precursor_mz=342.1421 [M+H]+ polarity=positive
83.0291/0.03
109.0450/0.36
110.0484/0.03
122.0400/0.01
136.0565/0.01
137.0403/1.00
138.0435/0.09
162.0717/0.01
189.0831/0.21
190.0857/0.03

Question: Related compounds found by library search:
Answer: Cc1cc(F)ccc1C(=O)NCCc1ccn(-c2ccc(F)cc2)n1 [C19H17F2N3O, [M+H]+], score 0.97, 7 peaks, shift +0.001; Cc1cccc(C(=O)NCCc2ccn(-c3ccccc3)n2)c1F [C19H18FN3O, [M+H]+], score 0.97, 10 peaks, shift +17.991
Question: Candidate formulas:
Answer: C15H29Cl2NOS (+0.4 ppm), C19H17F2N3O (+2.5 ppm), C12H28N3O2PS2 (-3.6 ppm), C12H23NO10 (+7.7 ppm), C18H25ClFNS (-9.4 ppm); 53 CHNOPSFCl formulas within 10 ppm
Question: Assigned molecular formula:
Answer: C19H17F2N3O
Question: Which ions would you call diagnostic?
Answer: 109.0450 = fluorobenzyl
Question: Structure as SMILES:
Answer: O=C(NCCc1ccn(-c2ccc(F)cc2)n1)c1ccc(CF)cc1
Question: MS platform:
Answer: Bruker timsTOF Pro 2
Question: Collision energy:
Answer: 40 eV
Question: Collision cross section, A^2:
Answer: 181.9
